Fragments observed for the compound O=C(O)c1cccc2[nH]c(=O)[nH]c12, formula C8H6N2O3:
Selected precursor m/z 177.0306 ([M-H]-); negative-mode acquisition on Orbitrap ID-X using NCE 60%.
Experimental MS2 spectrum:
41.9981:447 78.0343:87 90.0343:168 132.0321:228 133.0400:999
